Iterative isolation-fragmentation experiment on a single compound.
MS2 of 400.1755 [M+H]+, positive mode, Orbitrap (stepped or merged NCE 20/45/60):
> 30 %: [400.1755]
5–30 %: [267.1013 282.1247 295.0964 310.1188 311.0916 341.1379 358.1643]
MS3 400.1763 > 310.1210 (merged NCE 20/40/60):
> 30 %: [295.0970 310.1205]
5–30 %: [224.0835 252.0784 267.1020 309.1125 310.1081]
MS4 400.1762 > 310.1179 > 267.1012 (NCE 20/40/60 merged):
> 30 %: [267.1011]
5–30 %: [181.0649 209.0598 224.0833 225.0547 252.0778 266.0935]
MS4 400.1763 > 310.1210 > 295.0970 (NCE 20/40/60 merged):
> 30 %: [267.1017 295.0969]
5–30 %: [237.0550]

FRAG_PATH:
C22H26NO6+ -(C3H8NO2)-> C19H18O4+ -(C2H3O)-> C17H15O3+
formula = C22H25NO6
smiles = COc1cc2c(c(OC)c1OC)-c1ccc(OC)c(=O)cc1C(NC(C)=O)CC2
name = colchicine
